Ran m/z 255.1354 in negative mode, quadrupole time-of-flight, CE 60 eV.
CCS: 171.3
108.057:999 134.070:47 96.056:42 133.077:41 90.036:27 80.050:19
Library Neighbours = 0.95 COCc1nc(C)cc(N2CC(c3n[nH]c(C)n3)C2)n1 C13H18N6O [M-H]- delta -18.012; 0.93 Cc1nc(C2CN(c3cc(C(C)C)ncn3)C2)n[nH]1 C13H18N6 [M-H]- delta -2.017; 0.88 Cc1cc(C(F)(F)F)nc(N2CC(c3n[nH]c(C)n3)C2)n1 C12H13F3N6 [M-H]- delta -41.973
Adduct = [M-H]-
Formula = C13H16N6
Rdbe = 9
Groups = pyrimidine
Smiles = Cc1nc(C2CN(c3cc(C4CC4)ncn3)C2)n[nH]1
